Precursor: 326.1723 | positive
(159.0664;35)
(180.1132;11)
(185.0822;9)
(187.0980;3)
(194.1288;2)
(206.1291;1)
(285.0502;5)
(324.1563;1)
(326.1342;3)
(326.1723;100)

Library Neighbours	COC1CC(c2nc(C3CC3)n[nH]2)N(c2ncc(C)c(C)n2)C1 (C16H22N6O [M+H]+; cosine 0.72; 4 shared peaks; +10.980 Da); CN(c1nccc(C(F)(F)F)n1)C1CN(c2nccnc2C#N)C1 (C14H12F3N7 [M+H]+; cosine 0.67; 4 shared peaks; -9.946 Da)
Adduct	[M+H]+
Candidate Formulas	C16H19N7O (-0.3 ppm), C14H29FNO2PS (+2.9 ppm), C13H25F2N3O2S (+4.5 ppm); 17 CHNOPSFCl formulas within 5 ppm
Formula	C16H19N7O
Fragments	185.0822 C10H9N4+, 180.1132 C9H14N3O+, 159.0664 C8H7N4+
Groups	nitrile, piperidine, pyrimidine
Name	2-[4-(4-cyclopropyl-1-methyl-5-oxo-4,5-dihydro-1H-1,2,4-triazol-3-yl)piperidin-1-yl]pyrimidine-4-carbonitrile
Smiles	Cn1nc(C2CCN(c3nccc(C#N)n3)CC2)n(C2CC2)c1=O
Instrument	Orbitrap ID-X
Collision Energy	NCE 20
